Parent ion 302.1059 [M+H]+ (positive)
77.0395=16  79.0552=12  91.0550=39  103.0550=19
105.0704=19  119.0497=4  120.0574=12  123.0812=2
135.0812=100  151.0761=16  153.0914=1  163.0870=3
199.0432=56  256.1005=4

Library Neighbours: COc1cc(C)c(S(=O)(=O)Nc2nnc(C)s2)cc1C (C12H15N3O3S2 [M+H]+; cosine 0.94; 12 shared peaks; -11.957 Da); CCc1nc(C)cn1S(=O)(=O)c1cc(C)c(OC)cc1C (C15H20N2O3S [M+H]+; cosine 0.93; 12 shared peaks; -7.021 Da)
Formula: C13H19NO5S
Fragments: 199.0432 C9H11O3S+, 135.0812 C9H11O+, 105.0704 C8H9+, 103.0550 C8H7+, 91.0550 C7H7+
Smiles: COc1cc(C)c(S(=O)(=O)N(C)C(C)C(=O)O)cc1C
Instrument: Bruker timsTOF Pro 2
Collision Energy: stepped 20/40/60 eV
Ccs: 164.3
